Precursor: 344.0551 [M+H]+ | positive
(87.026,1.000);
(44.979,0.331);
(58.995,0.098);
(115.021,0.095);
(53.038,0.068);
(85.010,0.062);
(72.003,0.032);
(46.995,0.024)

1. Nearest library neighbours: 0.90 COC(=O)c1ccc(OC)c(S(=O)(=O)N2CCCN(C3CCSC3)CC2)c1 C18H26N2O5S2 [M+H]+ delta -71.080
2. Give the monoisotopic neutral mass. 343.0490
3. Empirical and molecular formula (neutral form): C15H12F3NO3S
4. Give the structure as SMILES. C(F)(F)(F)c1cc(=O)c2cc(NC(=O)C3(SC)CC3)ccc2o1
5. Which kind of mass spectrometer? Orbitrap ID-X
6. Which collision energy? merged NCE 20/30/60
